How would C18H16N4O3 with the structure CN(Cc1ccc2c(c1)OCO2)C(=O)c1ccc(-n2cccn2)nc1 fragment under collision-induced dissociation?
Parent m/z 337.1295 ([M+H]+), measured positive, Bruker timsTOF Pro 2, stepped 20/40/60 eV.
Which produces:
+++, 30-100%: [337.130 [C18H17N4O3+], 135.045 [C8H7O2+]]
++, 5-30%: [145.064, 201.078 [C10H9N4O+], 174.067 [C9H8N3O+], 77.039 [C6H5+], 164.071 [C9H10NO2+], 144.056 [C8H6N3+]]
+, 0-5%: [172.051 [C9H6N3O+], 121.040, 78.034 [C5H4N+], 106.029 [C6H4NO+], 105.034 [C7H5O+], 117.051, 203.093 [C10H11N4O+], 79.055 [C6H7+]]
